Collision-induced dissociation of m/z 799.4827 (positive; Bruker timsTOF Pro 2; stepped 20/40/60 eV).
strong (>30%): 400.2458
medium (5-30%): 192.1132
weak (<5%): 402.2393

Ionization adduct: [2M+H]+. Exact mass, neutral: 399.2383. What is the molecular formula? C20H29N7O2. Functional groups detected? urea; pyridine; pyrrolidine. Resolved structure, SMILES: CN(C)c1ccc(CCNC(=O)N2CCC(C3CC3)C2c2n[nH]c(=O)n2C)cn1.
